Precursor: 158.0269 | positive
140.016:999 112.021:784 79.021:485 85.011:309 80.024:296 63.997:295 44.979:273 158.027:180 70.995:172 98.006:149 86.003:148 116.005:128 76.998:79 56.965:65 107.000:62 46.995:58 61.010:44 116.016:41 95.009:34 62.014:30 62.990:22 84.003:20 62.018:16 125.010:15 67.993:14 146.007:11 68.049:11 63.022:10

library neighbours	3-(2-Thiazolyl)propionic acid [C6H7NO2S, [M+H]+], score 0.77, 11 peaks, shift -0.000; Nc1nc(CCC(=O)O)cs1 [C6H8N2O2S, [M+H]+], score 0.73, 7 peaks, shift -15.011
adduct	[M+H]+
neutral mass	157.0197
formula	C6H7NO2S
name	3-(1,3-thiazol-4-yl)propanoic acid
smiles	O=C(O)CCc1cscn1
instrument	Orbitrap ID-X, MSn scans merged into one pseudo-MS2
collision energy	NCE 15/20/40/60 merged
